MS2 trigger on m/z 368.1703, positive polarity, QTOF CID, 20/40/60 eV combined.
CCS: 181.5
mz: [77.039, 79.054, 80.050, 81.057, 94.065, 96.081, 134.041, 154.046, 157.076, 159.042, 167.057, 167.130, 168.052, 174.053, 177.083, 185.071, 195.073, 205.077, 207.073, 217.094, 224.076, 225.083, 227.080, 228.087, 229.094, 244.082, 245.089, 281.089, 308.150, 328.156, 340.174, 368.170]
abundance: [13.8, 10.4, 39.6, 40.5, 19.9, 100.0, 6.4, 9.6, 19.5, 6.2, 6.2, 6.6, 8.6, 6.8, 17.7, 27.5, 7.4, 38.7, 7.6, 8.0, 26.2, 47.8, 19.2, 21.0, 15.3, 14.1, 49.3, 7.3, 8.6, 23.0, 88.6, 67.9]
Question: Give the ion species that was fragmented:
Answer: [M+H]+
Question: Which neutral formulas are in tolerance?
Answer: C17H20F3N5O (+2.8 ppm), C19H26FNO3S (+3.5 ppm), C14H21N7O5 (+7.1 ppm); 55 CHNOPSFCl formulas within 10 ppm
Question: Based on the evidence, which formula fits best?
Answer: C17H20F3N5O
Question: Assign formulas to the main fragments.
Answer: 340.174 C16H21F3N5+; 245.089 C11H12F3N2O+; 225.083 C11H11F2N2O+
Question: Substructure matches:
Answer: lactam, tertiary amine, benzene ring, piperazine, trifluoromethyl
Question: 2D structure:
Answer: CC(C)n1cc(CN2CCNC(=O)C2c2ccccc2C(F)(F)F)nn1
Question: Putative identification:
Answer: 4-{[1-(propan-2-yl)-1H-1,2,3-triazol-4-yl]methyl}-3-[2-(trifluoromethyl)phenyl]piperazin-2-one
